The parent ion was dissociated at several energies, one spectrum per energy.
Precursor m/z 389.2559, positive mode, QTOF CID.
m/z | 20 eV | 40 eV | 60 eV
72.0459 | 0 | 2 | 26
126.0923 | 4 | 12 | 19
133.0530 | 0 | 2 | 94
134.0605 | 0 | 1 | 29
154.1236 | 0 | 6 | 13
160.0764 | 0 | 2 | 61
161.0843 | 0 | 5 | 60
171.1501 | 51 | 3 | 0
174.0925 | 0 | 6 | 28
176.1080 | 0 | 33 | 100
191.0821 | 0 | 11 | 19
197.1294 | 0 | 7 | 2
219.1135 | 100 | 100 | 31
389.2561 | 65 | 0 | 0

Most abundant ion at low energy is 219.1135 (C12H15N2O2+); at high energy it is 176.1080 (C11H14NO+).
What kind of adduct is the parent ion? [M+H]+. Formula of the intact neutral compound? C21H32N4O3. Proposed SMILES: COc1ccccc1N1CCC(NC(=O)N2CCC(CC(=O)N(C)C)CC2)C1.
